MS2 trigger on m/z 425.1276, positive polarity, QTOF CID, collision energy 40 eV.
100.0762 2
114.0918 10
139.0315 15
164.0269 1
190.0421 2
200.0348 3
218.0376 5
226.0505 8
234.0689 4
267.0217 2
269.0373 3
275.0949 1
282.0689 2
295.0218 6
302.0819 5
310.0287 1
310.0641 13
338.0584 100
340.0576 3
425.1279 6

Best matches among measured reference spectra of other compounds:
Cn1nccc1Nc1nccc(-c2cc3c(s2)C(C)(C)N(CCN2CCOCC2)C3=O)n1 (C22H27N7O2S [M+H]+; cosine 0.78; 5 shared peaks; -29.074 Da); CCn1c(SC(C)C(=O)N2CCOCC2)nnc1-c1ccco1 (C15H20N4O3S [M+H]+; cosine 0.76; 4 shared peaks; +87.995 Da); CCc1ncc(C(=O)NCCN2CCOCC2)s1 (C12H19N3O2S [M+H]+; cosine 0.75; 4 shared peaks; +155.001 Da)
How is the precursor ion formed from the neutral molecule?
[M+H]+
Formulas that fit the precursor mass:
C23H21ClN2O4 (+3.2 ppm), C13H22ClF5N6S (-7.6 ppm), C18H23F3O6S (+8.4 ppm), C17H24Cl2F2N4O2 (-9.7 ppm); 239 CHNOPSFCl formulas within 10 ppm
Determine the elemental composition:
C23H21ClN2O4
From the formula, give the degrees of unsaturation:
14
Which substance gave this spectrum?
1-(3-chlorophenyl)-2-[2-(morpholin-4-yl)ethyl]-1H,2H,3H,9H-chromeno[2,3-c]pyrrole-3,9-dione
Inferred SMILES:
O=C1c2oc3ccccc3c(=O)c2C(c2cccc(Cl)c2)N1CCN1CCOCC1
